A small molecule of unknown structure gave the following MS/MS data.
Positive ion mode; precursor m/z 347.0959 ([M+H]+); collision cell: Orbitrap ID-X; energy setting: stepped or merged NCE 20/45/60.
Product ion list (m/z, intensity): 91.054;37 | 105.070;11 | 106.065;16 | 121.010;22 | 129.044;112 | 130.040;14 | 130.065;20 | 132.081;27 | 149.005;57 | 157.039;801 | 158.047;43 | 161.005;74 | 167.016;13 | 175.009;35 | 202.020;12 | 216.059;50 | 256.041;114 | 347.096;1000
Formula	C19H14N4OS
Smiles	c1ccc(CCc2nnc3sc(-c4cc5ccccc5o4)nn23)cc1
Name	6-(1-benzofuran-2-yl)-3-(2-phenylethyl)[1,2,4]triazolo[3,4-b][1,3,4]thiadiazole
